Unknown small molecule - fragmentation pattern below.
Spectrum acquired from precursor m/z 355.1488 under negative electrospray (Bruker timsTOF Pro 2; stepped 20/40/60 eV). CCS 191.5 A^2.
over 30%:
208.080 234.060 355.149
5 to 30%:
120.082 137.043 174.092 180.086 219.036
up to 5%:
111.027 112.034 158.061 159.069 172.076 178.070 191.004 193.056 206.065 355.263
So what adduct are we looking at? [M-H]-
Candidate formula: C20H24N2O2S
What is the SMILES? Cc1ccc(C)c(NC(=O)CN(C)C(=O)c2csc3c2CCCC3)c1
